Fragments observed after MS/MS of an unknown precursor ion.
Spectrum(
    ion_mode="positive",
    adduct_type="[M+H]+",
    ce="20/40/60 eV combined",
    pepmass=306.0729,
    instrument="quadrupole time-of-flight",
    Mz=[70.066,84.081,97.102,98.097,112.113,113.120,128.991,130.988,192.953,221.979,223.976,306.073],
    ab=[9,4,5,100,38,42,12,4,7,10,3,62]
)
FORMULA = C13H17ClFNO2S
NAME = 1-(3-chloro-4-fluorobenzenesulfonyl)-3,5-dimethylpiperidine
SMILES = c1c(S(=O)(=O)N2CC(C)CC(C)C2)ccc(F)c1Cl
